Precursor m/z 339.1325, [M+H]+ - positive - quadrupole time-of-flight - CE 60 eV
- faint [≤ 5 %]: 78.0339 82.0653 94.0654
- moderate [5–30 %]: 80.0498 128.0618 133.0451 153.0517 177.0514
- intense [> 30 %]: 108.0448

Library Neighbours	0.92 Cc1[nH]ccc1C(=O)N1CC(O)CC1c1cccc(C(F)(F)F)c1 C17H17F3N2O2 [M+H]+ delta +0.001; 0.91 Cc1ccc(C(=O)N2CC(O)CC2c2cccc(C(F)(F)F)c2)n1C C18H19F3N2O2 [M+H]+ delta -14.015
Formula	C17H17F3N2O2
Groups	amide; alcohol; benzene ring; pyrrolidine; trifluoromethyl
Smiles	O=C(c1cccn1C)N1CC(O)CC1c1cccc(C(F)(F)F)c1
